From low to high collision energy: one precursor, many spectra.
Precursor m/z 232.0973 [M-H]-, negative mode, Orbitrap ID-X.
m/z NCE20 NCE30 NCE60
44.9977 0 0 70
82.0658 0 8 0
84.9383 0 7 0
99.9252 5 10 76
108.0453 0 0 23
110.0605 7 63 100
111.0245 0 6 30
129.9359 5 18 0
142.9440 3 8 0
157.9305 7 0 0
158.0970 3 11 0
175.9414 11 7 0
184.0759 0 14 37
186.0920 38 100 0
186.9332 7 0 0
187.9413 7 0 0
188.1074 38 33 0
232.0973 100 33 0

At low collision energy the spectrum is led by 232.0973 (C13H14NO3-); at high energy, 110.0605 (C6H8NO-) takes over.
Q: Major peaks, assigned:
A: 188.1074 C12H14NO-, 186.0920 C12H12NO-, 184.0759 C12H10NO-, 158.0970 C11H12N-, 110.0605 C6H8NO-, 108.0453 C6H6NO-, 44.9977 CHO2-
Q: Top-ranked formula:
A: C13H15NO3
Q: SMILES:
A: c1cccc(C(=O)N2CCCCC2C(=O)O)c1
